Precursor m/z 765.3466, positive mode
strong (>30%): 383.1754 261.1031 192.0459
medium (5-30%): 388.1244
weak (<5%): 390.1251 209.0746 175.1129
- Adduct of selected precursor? [2M+H]+
- Monoisotopic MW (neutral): 382.1693
- Based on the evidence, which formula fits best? C22H23FN2O3
- Write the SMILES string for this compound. CCOc1ccc(C2CCCN2C(=O)c2cc3c(cc2F)NC(=O)CC3)cc1
- Name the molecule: 6-[2-(4-ethoxyphenyl)pyrrolidine-1-carbonyl]-7-fluoro-1,2,3,4-tetrahydroquinolin-2-one
- Which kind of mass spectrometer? Bruker timsTOF Pro 2
- Energy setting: 40 eV
- Collision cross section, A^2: 280.9
